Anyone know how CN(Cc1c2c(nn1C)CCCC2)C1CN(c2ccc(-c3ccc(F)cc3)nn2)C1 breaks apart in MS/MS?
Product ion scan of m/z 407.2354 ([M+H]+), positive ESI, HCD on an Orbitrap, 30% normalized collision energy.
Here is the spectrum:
Mass: 407.238; 228.093; 192.149; 149.107
intensity: 13; 16; 12; 100
ann: -; C13H11FN3+; C11H18N3+; C9H13N2+
